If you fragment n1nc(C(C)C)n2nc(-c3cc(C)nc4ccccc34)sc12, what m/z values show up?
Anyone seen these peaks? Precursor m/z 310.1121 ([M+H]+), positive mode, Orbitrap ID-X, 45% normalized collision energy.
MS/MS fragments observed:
142.0652 23
169.0761 37
182.0714 32
186.0373 17
187.0451 100
198.0247 64
212.0404 15
